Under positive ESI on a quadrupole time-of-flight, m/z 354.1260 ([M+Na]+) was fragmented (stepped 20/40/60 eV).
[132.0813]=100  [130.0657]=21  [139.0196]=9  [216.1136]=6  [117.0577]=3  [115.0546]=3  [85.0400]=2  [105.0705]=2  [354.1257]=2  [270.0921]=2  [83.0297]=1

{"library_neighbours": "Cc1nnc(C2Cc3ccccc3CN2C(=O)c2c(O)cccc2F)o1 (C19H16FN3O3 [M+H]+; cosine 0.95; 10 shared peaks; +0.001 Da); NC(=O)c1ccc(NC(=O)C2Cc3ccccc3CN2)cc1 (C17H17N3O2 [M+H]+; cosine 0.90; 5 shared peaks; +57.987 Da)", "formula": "C14H22FN3O3S", "fragments": "132.0813 C9H10N+; 117.0577 C8H7N+; 115.0546 C9H7+", "smiles": "CN(C)C(CNS(=O)(=O)N1CCOCC1)c1cccc(F)c1"}
